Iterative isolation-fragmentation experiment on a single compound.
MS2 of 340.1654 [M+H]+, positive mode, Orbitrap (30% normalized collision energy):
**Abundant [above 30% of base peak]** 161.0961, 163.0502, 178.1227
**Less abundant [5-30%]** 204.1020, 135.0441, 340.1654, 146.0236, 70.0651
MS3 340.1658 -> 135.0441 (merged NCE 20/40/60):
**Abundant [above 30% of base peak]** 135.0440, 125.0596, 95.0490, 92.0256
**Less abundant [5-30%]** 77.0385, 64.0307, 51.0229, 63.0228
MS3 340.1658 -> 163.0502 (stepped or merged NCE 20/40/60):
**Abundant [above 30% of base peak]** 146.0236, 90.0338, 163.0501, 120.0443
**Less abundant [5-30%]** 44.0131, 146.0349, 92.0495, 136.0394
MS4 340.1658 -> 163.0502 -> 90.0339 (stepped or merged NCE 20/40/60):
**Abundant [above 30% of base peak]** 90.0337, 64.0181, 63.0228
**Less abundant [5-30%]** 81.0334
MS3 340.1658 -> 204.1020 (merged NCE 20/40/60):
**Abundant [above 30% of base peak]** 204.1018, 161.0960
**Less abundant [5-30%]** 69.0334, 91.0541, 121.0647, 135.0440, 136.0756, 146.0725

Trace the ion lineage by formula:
C19H22N3O3+ -(C11H15NO)-> C8H7N2O2+ -(C2H3NO2)-> C6H4N+
C19H22N3O3+ -(C7H8N2O)-> C12H14NO2+
Question: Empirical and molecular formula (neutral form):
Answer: C19H21N3O3
Question: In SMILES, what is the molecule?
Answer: NC(=O)c1ccc(NC(=O)N2CCC(c3ccc(OC)cc3)C2)cc1
